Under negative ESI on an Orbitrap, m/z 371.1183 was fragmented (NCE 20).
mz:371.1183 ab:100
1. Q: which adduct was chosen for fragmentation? [M-H]-
2. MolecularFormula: C18H20N4O3S
3. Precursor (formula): C18H19N4O3S-
